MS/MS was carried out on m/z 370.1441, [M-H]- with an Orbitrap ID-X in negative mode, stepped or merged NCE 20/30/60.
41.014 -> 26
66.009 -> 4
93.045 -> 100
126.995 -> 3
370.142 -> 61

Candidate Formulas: C19H22ClN5O (+0.2 ppm), C11H24Cl2FN9 (-0.5 ppm), C19H24F3NOS (-4.6 ppm); 41 CHNOPSFCl formulas within 5 ppm
Formula: C19H22ClN5O
Precursor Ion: C19H21ClN5O-
Class: Phenol ethers
Groups: nitrile, guanidine, benzene ring, pyridine, aryl chloride
Smiles: N#CNC(=NCCCCCCOc1ccc(Cl)cc1)Nc1ccncc1
